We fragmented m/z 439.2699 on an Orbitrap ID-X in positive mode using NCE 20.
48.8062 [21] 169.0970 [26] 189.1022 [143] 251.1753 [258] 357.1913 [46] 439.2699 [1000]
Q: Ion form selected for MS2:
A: [M+H]+
Q: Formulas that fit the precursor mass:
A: C21H39FO8 (-0.6 ppm), C25H34N4O3 (-1.1 ppm), C19H35N8O2P (+1.3 ppm), C25H37ClF2N2 (+2.9 ppm); 35 CHNOPSFCl formulas within 5 ppm
Q: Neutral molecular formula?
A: C25H34N4O3
Q: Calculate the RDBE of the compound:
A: 11
Q: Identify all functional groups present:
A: amide, lactam, tertiary amine, benzene ring, piperazine
Q: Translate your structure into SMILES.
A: CC(=O)N1CCc2cc(N3CC(C(=O)N4CCN(C5CCCCC5)CC4)CC3=O)ccc21
Q: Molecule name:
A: 1-(1-ACETYL-2,3-DIHYDRO-1H-INDOL-5-YL)-4-(4-CYCLOHEXYLPIPERAZINE-1-CARBONYL)PYRROLIDIN-2-ONE
